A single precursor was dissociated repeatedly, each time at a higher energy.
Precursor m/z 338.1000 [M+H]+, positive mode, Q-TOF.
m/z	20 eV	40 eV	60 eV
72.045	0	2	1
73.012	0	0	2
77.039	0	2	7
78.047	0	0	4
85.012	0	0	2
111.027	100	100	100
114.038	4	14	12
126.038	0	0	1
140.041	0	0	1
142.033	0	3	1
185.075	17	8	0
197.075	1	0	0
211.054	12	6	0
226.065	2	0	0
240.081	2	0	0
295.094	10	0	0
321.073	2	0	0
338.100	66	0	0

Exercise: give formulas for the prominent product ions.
211.054 C9H11N2O2S+, 185.075 C8H13N2OS+, 114.038 C5H8NS+, 111.027 C6H7S+
Deduce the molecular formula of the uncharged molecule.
C15H19N3O2S2
Give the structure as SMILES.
N1(C(=O)NCc2cscc2C)CCOC(c2nc(C)cs2)C1
Known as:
2-(4-methyl-1,3-thiazol-2-yl)-N-[(4-methylthiophen-3-yl)methyl]morpholine-4-carboxamide
